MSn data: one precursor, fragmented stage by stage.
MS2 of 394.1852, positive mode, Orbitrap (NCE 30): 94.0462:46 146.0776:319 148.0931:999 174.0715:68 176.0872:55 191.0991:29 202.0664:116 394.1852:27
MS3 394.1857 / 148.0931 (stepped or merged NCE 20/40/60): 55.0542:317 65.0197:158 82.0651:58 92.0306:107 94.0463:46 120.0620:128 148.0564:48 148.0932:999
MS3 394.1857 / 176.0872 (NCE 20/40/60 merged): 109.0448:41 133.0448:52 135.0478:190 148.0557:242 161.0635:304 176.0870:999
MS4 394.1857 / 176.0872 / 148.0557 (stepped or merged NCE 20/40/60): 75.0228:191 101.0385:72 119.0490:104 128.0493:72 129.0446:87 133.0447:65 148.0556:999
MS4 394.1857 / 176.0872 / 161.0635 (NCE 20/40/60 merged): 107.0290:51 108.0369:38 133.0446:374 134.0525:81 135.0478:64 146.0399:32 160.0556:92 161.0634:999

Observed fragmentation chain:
C19H23F3N5O+, minus C12H11FN4O gives C7H12F2N+
{"adduct": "[M+H]+", "formula": "C19H22F3N5O", "smiles": "O=C(NC1CCN(CC(F)F)CC1)c1nnn(-c2ccc(F)cc2)c1C1CC1"}
